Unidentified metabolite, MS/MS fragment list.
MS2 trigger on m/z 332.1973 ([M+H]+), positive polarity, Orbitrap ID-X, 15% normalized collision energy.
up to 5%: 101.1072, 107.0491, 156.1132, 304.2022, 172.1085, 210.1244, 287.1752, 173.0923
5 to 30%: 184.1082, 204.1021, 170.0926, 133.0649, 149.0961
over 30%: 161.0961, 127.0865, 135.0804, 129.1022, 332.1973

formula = C18H25N3O3
smiles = CCOc1ccc(C2CC2NC(=O)N2CC(=O)N(C)C(C)C2)cc1
